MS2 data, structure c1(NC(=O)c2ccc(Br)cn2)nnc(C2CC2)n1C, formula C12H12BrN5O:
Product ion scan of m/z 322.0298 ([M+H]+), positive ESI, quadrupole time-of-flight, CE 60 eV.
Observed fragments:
abundant (> 30 %):
83.024 155.945 165.078
less abundant (5–30 %):
76.018 79.042 157.960
CCS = 163.8
